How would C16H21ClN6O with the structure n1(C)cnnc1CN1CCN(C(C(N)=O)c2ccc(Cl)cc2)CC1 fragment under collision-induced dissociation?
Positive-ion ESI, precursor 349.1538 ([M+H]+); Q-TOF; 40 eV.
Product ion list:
Ion m/z: 98.0844,209.0836,266.1060,83.0607,221.0838,140.0270
Relative intensity: 100,17,12,6,5,5
assignment: C5H10N2+,C11H14ClN2+,C13H17ClN3O+,C4H7N2+,C12H14ClN2+,C7H7ClN+
CCS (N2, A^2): 178.6
